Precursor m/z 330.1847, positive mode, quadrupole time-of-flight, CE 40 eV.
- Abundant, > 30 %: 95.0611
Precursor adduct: [M+H]+
What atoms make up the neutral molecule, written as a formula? C16H20FN7
Propose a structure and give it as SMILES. Cc1cc(C#N)nc(NCC2CC(F)CN2Cc2cnn(C)c2)n1
